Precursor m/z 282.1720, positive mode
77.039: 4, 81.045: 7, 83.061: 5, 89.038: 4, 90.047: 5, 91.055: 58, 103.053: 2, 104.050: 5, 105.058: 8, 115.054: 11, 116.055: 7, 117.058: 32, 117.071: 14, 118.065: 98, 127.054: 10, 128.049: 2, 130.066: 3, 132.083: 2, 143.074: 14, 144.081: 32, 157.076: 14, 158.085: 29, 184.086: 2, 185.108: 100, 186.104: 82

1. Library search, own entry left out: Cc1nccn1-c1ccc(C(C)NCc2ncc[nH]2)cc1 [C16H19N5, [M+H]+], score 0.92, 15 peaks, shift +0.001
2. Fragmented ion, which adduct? [M+H]+
3. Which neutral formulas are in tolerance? C13H20FN5O (-1.7 ppm), C16H19N5 (+2.4 ppm), C15H23NO4 (+7.2 ppm); 13 CHNOPSFCl formulas within 10 ppm
4. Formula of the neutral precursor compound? C16H19N5
5. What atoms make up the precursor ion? C16H20N5+
6. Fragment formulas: 186.104 C11H12N3+; 185.108 C12H13N2+; 118.065 C8H8N+; 117.058 C8H7N+; 91.055 C7H7+
7. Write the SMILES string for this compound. Cc1nccn1-c1ccc(C(C)NCc2cc[nH]n2)cc1
8. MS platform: Bruker timsTOF Pro 2
9. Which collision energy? 60 eV
10. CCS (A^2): 164.6
